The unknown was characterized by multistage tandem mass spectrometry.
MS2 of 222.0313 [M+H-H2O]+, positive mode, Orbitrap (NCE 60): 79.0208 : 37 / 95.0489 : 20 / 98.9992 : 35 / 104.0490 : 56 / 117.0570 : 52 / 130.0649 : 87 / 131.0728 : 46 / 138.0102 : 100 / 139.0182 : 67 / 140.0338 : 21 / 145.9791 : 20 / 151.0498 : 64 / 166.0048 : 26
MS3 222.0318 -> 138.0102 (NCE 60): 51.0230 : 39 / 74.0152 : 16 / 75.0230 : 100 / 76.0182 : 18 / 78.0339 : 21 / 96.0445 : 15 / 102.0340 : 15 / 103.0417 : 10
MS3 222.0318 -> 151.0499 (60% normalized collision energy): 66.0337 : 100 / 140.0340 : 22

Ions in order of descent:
C11H9ClNO2+ -(C4H4O2)-> C7H5ClN+
What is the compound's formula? C11H10ClNO3
Identify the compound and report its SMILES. O=C(O)c1cc(N2CCCC2=O)ccc1Cl
What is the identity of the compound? 2-CHLORO-5-(2-OXOPYRROLIDIN-1-YL)BENZOIC ACID
